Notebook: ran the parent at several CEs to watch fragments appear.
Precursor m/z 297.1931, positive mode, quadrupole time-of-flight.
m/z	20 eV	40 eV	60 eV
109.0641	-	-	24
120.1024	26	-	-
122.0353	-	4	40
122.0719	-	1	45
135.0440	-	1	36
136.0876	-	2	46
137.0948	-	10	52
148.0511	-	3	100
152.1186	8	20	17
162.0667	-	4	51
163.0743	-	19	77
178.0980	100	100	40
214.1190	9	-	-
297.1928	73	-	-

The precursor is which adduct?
[M+H]+
Fragment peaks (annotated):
178.0980 C9H12N3O+, 162.0667 C8H8N3O+, 152.1186 C8H14N3+, 136.0876 C7H10N3+, 122.0353 C5H4N3O+, 120.1024 C5H14NO2+
MolecularFormula:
C14H24N4O3
SMILES:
COCCC(CO)NC(=O)Nc1cnc(C(C)(C)C)nc1
